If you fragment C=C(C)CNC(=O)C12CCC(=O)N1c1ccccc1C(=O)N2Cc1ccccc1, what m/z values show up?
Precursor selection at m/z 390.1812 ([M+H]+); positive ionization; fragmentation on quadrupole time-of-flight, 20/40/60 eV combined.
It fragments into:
91.055: 1.00
130.066: 0.06
145.102: 0.08
158.062: 0.08
186.056: 0.38
201.067: 0.16
283.108: 0.19
291.113: 0.78
390.182: 0.26
Collision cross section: 188.8
